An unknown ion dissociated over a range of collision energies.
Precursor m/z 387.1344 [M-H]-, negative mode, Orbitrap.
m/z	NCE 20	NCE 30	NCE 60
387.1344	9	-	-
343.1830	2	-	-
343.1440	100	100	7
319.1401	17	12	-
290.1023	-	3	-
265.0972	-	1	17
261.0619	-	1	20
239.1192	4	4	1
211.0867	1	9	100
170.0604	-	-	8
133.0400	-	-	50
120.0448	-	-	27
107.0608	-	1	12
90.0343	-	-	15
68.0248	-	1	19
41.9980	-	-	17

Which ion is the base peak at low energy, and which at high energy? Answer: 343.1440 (C22H19N2O2-) and 211.0867 (C13H11N2O-), respectively.
1. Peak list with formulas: 343.1440 C22H19N2O2-; 265.0972 C16H13N2O2-; 211.0867 C13H11N2O-; 133.0400 C7H5N2O-; 120.0448 C7H6NO-; 107.0608 C6H7N2-; 90.0343 C6H4N-; 41.9980 CNO-
2. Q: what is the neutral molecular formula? C23H20N2O4
3. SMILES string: c1(C(=O)Nc2cccc(NC(=O)CCc3ccccc3)c2)ccccc1C(=O)O
